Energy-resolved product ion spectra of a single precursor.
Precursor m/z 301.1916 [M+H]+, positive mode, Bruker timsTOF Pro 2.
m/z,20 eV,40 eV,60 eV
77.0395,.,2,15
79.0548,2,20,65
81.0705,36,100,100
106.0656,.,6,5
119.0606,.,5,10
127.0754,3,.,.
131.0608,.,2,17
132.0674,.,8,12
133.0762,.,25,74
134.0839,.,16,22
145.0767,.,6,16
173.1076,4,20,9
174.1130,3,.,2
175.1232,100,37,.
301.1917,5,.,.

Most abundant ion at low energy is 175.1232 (C11H15N2+); at high energy it is 81.0705 (C6H9+).
1. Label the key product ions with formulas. 175.1232 C11H15N2+, 173.1076 C11H13N2+, 145.0767 C9H9N2+, 134.0839 C8H10N2+, 133.0762 C8H9N2+, 132.0674 C8H8N2+, 131.0608 C8H7N2+, 81.0705 C6H9+
2. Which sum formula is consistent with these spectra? C18H24N2O2
3. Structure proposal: C1(O)CCC(C(=O)N2CCN(C3CC3)c3ccccc32)CC1
